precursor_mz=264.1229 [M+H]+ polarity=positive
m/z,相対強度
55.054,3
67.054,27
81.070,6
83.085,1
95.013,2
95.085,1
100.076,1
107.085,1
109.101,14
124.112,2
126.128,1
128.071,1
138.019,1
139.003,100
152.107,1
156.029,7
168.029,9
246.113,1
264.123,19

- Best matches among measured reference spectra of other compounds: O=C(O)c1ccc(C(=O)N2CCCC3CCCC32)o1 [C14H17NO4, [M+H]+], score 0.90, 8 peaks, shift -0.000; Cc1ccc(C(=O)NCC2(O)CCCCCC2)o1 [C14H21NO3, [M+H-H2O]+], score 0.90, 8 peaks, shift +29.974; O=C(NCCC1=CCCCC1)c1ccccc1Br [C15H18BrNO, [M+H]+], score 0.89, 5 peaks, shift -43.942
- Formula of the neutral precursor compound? C14H17NO4
- Structure, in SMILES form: O=C(O)c1ccc(C(=O)N2CC3CCCCC3C2)o1
- Instrument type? Orbitrap ID-X
- Collision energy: 45% (normalized)
